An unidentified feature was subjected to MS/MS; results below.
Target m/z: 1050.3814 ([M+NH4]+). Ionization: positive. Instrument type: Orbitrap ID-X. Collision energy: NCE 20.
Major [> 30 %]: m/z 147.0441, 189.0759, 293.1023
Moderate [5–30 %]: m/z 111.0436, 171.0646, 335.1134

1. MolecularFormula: C49H60O24
2. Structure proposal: CC(=O)OC1C(OC2C(C)OC(Oc3cc(O)c(C4OCC(O)C(O)C4OC4OC(C)C(O)C(O)C4O)c(O)c3C(=O)CCc3ccc(O)cc3)C(OC(=O)C=Cc3ccc(O)cc3)C2O)OC(C)C(O)C1O
